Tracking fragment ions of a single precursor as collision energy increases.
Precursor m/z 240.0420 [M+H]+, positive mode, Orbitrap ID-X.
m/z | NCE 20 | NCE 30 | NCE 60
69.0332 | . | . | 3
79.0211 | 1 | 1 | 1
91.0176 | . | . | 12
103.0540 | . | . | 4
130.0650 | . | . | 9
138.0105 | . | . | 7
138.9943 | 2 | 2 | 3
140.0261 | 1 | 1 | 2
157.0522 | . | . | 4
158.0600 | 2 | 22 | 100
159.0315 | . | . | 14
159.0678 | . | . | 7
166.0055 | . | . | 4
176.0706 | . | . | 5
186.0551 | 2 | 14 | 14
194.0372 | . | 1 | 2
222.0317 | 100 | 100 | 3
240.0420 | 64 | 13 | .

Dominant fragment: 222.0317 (C11H9ClNO2+) at low energy, 158.0600 (C10H8NO+) at high energy.
{"fragments": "222.0317 C11H9ClNO2+; 186.0551 C11H8NO2+; 159.0315 C9H5NO2+; 158.0600 C10H8NO+; 91.0176 C6H3O+", "formula": "C11H10ClNO3", "smiles": "O=C(O)c1ccc(Cl)c(N2CCCC2=O)c1"}
